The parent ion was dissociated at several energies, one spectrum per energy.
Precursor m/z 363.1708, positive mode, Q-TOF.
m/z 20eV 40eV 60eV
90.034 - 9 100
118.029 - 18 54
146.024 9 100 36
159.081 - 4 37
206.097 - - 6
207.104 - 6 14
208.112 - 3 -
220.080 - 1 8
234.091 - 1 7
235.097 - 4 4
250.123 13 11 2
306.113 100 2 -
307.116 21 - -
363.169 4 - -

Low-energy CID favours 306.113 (C19H16NO3+), whereas high-energy CID favours 90.034 (C6H4N+).
Q: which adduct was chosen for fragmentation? [M+H]+
Determine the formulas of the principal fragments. 306.113 C19H16NO3+, 250.123 C17H16NO+, 159.081 C11H11O+, 146.024 C8H4NO2+, 118.029 C7H4NO+, 90.034 C6H4N+
Determine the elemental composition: C22H22N2O3
Substance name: N-cyclopropyl-3-[2-(6,7-dimethyl-1-benzofuran-3-yl)acetamido]benzamide
Tentative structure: Cc1ccc2c(CC(=O)Nc3cccc(C(=O)NC4CC4)c3)coc2c1C
